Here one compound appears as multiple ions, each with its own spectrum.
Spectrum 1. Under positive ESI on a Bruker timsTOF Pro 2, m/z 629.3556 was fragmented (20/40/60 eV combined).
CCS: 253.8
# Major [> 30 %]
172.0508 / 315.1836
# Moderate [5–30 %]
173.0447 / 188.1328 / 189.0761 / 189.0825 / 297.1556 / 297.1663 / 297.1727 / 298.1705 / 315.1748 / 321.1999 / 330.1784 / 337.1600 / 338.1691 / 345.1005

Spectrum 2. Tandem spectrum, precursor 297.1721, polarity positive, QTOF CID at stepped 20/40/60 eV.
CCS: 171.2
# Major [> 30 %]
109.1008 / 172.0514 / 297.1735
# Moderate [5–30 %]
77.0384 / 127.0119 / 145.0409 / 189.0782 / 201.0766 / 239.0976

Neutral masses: 314.1742 from 629.3556 as [2M+H]+, 314.1754 from 297.1721 as [M+H-H2O]+.
1. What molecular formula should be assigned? C17H22N4O2
2. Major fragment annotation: from the [M+H-H2O]+ precursor, 201.0766 C10H9N4O+; 189.0782 C9H9N4O+; 172.0514 C9H6N3O+; 109.1008 C8H13+; 77.0384 C6H5+
3. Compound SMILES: C1CCC(C)(CNC(=O)c2cnn(-c3ccccc3)n2)C(O)C1
